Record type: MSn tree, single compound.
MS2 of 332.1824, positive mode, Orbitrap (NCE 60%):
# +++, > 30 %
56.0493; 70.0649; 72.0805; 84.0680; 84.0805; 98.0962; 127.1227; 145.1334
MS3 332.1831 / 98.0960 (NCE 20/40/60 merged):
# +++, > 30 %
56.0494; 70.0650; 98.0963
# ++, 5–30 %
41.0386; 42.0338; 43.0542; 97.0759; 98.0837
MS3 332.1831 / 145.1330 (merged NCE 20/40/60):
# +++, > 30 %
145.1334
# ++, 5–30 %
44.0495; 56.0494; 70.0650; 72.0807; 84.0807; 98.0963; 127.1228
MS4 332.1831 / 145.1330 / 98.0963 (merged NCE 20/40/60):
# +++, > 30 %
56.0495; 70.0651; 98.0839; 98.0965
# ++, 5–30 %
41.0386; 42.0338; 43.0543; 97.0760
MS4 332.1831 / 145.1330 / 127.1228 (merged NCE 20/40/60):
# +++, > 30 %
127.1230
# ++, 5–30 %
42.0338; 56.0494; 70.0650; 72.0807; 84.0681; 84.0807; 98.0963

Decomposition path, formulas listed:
C15H22N7O2+, minus C9H10N6O2 gives C6H12N+
C15H22N7O2+, minus C8H5N5O gives C7H17N2O+, minus CH5NO gives C6H12N+
C15H22N7O2+, minus C8H5N5O gives C7H17N2O+, minus H2O gives C7H15N2+
1. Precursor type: [M+H]+
2. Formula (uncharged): C15H21N7O2
3. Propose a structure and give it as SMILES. CC(O)CN1CCN(C(=O)Nc2ccc(-n3cnnn3)cc2)CC1
